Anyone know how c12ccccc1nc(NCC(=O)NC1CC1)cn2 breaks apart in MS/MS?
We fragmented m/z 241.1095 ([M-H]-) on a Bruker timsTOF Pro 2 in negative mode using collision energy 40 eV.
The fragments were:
102.0341 = 32 / 117.0463 = 23 / 129.0444 = 37 / 144.0573 = 63 / 158.0718 = 100 / 184.0521 = 25
